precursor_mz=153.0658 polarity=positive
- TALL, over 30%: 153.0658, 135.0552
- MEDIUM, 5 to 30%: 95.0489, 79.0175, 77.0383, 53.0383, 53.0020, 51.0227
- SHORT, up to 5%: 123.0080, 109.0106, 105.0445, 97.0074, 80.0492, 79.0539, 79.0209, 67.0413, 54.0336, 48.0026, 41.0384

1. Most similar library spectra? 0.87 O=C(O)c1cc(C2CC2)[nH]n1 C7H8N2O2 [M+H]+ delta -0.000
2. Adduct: [M+H]+
3. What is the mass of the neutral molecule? 152.0586
4. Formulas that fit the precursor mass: C7H8N2O2 (-0.4 ppm)
5. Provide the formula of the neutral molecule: C7H8N2O2
6. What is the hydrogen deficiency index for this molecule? 5
7. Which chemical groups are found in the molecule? carboxylic acid, pyrazole
8. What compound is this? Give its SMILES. O=C(O)c1cc2n(n1)CCC2
9. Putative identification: 5,6-dihydro-4H-pyrrolo[1,2-b]pyrazole-2-carboxylic acid
10. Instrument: Orbitrap ID-X
11. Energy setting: merged NCE 20/45/60
